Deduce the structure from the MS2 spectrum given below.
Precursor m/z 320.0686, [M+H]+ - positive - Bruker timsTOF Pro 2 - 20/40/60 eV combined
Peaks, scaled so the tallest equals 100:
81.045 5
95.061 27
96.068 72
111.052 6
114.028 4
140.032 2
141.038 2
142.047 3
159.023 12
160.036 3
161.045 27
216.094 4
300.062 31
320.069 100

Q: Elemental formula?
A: C12H12F3N3O2S
Q: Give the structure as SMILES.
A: Cc1n[nH]c(C)c1S(=O)(=O)Nc1cccc(C(F)(F)F)c1
Q: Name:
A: 3,5-dimethyl-N-[3-(trifluoromethyl)phenyl]-1H-pyrazole-4-sulfonamide
